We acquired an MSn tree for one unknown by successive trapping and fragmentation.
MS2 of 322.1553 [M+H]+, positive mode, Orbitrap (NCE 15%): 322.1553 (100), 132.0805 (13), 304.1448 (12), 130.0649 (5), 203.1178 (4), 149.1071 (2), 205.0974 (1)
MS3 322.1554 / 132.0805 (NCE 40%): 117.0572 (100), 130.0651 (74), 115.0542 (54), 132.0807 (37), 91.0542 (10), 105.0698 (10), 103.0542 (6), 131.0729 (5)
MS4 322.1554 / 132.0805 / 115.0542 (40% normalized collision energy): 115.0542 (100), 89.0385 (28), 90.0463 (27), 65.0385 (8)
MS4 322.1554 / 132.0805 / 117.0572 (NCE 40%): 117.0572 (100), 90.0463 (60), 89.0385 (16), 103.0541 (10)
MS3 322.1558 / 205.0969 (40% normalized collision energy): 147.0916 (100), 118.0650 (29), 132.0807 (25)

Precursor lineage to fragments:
C19H20N3O2+, minus C10H10N2O2 gives C9H10N+, minus H3N gives C9H7+
C19H20N3O2+, minus C10H10N2O2 gives C9H10N+, minus CH3 gives C8H7N+
C19H20N3O2+, minus C8H7N gives C11H13N2O2+
1. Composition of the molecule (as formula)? C19H19N3O2
2. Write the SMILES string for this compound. O=C(C1CC(c2ccccc2)=NO1)N1CCCC1c1cccnc1
